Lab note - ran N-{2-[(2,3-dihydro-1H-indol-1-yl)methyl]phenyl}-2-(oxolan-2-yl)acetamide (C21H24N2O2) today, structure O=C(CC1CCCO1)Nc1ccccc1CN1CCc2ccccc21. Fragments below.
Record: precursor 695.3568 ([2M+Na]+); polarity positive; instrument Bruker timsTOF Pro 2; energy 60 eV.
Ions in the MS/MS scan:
mz,intensity
135.041,2
135.047,3
198.090,2
240.099,54
242.118,9
359.173,100
CCS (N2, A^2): 262.2
